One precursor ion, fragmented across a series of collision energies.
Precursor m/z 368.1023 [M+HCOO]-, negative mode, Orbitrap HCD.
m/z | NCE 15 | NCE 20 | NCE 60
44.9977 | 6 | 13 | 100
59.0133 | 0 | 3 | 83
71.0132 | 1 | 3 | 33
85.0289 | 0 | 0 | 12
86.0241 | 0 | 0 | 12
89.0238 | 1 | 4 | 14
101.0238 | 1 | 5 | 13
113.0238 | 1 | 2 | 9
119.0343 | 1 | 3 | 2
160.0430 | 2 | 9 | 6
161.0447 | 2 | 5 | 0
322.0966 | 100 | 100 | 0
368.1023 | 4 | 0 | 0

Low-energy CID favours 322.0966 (C12H20NO7S-), whereas high-energy CID favours 44.9977 (CHO2-).
{"fragments": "322.0966 C12H20NO7S-, 101.0238 C4H5O3-, 89.0238 C3H5O3-, 86.0241 C3H4NO2-, 85.0289 C4H5O2-, 71.0132 C3H3O2-, 59.0133 C2H3O2-, 44.9977 CHO2-", "formula": "C12H21NO7S", "class": "Lipids and lipid-like molecules / Fatty Acyls", "name": "Entadamide-a-beta-d-glucopyranoside", "smiles": "CSC=CC(=O)NCCOC1OC(CO)C(O)C(O)C1O", "main_genus": "Entada"}
